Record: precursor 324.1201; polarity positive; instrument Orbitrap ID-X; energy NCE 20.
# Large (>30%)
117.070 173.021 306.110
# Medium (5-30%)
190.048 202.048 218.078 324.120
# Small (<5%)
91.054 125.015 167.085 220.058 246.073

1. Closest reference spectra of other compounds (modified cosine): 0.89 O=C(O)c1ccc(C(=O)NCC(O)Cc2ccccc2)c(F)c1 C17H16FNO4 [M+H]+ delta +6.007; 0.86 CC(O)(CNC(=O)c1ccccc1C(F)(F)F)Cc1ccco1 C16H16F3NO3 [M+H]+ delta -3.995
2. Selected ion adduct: [M+H]+
3. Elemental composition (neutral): C17H16F3NO2
4. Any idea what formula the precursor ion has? C17H17F3NO2+
5. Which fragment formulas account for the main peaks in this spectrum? 306.110 C17H15F3NO+, 173.021 C8H4F3O+, 117.070 C9H9+
6. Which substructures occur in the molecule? amide, alcohol, benzene ring, trifluoromethyl
7. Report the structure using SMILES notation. O=C(NCC(O)Cc1ccccc1)c1cccc(C(F)(F)F)c1
